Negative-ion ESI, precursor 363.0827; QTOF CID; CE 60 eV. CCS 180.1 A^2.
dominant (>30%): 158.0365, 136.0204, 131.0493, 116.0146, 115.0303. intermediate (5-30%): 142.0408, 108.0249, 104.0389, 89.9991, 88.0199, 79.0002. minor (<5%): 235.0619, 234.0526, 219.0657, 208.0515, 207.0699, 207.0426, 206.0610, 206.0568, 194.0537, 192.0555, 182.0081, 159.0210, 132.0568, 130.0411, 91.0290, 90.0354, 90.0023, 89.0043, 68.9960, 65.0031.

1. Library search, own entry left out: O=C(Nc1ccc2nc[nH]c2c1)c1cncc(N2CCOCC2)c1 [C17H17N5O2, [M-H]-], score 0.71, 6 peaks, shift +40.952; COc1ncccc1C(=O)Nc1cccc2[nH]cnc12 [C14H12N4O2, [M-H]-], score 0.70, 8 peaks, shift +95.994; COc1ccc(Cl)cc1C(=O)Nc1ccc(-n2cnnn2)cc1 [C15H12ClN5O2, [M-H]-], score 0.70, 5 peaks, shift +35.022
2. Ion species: [M-H]-
3. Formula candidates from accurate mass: C15H11F3N6O2 (+1.1 ppm), C12H21ClN6OS2 (-1.9 ppm), C14H21O9P (-6.4 ppm), C17H20ClF3OS (+6.7 ppm), C11H16N4O10 (+9.2 ppm); 139 CHNOPSFCl formulas within 10 ppm
4. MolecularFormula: C15H11F3N6O2
5. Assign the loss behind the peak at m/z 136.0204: C8H7F2N5O
6. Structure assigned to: N-[3-(1H-1,2,3,4-tetrazol-1-yl)phenyl]-2-(2,2,2-trifluoroethoxy)pyridine-3-carboxamide
7. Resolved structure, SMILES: O=C(Nc1cccc(-n2cnnn2)c1)c1cccnc1OCC(F)(F)F
